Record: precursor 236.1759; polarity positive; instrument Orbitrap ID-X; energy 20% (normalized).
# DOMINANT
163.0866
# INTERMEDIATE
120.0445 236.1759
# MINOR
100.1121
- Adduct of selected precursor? [M+H]+
- Possible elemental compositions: C13H21N3O (+0.7 ppm), C10H22FN3O2 (-4.2 ppm)
- Which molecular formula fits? C13H21N3O
- Assign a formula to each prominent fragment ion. 163.0866 C9H11N2O+, 120.0445 C7H6NO+
- Sum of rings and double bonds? 5
- Compound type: Benzene and substituted derivatives / Benzoic acids and derivatives
- What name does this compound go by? Procainamide
- Which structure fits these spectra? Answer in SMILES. CCN(CC)CCNC(=O)c1ccc(N)cc1
